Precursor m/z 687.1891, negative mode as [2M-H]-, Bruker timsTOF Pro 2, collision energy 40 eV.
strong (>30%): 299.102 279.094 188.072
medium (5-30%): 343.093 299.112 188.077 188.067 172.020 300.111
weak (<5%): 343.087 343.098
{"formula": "C15H15F3N2O4", "fragments": "299.102 C14H14F3N2O2-; 188.072 C11H10NO2-", "smiles": "O=C(O)Cc1cccc(NC(=O)C2CC(=O)N(CC(F)(F)F)C2)c1"}
